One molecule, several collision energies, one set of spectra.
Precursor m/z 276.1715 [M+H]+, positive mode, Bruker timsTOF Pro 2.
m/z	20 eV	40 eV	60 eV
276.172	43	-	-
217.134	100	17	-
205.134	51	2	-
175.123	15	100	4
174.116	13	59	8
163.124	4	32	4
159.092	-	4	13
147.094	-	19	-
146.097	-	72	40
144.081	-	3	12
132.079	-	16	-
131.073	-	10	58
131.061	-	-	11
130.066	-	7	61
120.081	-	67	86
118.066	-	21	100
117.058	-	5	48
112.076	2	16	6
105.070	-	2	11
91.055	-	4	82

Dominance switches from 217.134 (C13H17N2O+) to 118.066 (C8H8N+) across the collision energy range.
FRAGMENTS: 217.134 C13H17N2O+, 205.134 C12H17N2O+, 175.123 C11H15N2+, 174.116 C11H14N2+, 163.124 C10H15N2+, 159.092 C10H11N2+, 146.097 C10H12N+, 144.081 C10H10N+
FORMULA: C15H21N3O2
SMILES: C1CN(C(C)=O)CCN1c1ccccc1CNC(C)=O
NAME: N-{[2-(4-acetylpiperazin-1-yl)phenyl]methyl}acetamide
